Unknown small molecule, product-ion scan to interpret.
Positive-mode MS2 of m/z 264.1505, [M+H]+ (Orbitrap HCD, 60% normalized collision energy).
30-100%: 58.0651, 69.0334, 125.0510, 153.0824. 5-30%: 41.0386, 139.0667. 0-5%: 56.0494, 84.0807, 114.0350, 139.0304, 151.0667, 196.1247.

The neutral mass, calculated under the [M+H]+ assumption, is 264.1505 - 1.0073 = 263.1432 Da.
Q: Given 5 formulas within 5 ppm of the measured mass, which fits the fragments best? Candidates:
C14H18FN3O -0.6 ppm, 100%
C16H22ClN -3.2 ppm, 22%
C17H17N3 +3.7 ppm, 23%
C11H19F2N3O2 -5.0 ppm, 56%
Since C14H18FN3O explains more fragment intensity than any rival, it was chosen (-0.6 ppm, RDBE 7).
Breaking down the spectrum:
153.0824 C8H10FN2+, loss of C6H9NO
139.0667 C7H8FN2+, loss of C7H11NO
125.0510 C6H6FN2+, loss of C8H13NO
69.0334 C4H5O+, loss of C10H14FN3
58.0651 C3H8N+, loss of C11H11FN2O
Identity: 1-cyclopropanecarbonyl-4-(6-fluoropyridin-2-yl)-1,4-diazepane, C14H18FN3O, structure c1(N2CCCN(C(=O)C3CC3)CC2)cccc(F)n1.
